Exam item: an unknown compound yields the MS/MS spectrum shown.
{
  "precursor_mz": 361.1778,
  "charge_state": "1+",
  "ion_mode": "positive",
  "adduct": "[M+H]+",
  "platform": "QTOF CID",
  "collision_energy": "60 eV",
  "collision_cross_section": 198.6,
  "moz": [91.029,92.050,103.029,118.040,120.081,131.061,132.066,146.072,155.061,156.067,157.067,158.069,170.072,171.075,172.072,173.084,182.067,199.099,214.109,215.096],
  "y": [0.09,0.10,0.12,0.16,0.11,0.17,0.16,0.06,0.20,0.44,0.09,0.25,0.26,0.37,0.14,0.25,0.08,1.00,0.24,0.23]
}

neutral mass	360.1699
precursor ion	C20H21N6O+
fragments	214.109 C11H12N5+, 170.072 C10H8N3+, 156.067 C10H8N2+, 155.061 C10H7N2+, 146.072 C8H8N3+, 120.081 C8H10N+, 118.040 C6H4N3+, 91.029 C5H3N2+
formula	C20H20N6O
rdbe	14
groups	pyridine; pyrazole
smiles	Cc1cc(C)n(-c2ccc(-c3noc(C(C)(C)c4cccnc4)n3)cn2)n1
